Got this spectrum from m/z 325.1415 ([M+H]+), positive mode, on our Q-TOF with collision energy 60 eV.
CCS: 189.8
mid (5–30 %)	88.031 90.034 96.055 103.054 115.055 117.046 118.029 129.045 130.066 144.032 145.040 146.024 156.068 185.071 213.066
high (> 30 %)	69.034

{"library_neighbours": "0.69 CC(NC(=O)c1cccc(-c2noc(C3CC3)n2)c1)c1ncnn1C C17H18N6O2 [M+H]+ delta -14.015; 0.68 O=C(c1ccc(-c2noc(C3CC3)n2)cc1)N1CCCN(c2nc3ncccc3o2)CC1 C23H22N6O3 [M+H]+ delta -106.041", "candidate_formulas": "C13H25FN2O2S2 (+0.2 ppm), C16H16N6O2 (+2.3 ppm), C9H21N6O5P (+9.6 ppm); 53 CHNOPSFCl formulas within 10 ppm", "formula": "C16H16N6O2", "fragments": "213.066 C12H9N2O2+; 185.071 C11H9N2O+; 156.068 C10H8N2+; 145.040 C8H5N2O+; 129.045 C8H5N2+; 118.029 C7H4NO+; 90.034 C6H4N+; 88.031 C7H4+", "smiles": "Cc1nc(CNC(=O)c2cccc(-c3noc(C4CC4)n3)c2)n[nH]1", "name": "3-(5-cyclopropyl-1,2,4-oxadiazol-3-yl)-N-[(5-methyl-1H-1,2,4-triazol-3-yl)methyl]benzamide"}
